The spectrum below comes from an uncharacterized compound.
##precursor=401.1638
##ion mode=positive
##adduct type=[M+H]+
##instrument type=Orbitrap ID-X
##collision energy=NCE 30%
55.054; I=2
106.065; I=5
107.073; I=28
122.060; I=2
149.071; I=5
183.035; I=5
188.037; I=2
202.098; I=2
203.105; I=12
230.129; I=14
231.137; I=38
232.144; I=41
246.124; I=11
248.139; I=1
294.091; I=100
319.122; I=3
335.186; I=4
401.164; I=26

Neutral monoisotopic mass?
400.1569
Which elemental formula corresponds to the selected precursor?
C20H25N4O3S+
Fragment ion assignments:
319.122 C15H19N4O2S+; 294.091 C13H16N3O3S+; 232.144 C13H18N3O+; 230.129 C13H16N3O+; 203.105 C11H13N3O+; 107.073 C7H9N+; 106.065 C7H8N+
Suggest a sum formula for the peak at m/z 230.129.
C13H16N3O+
For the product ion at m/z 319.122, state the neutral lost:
C5H6O
Molecular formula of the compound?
C20H24N4O3S
Unsaturation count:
11
Substructures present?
aniline nitrogen, sulfonamide, benzene ring
What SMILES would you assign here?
Cc1ccc(NS(=O)(=O)c2c(-c3nc(C4CCC4)no3)c(C)n(C)c2C)cc1
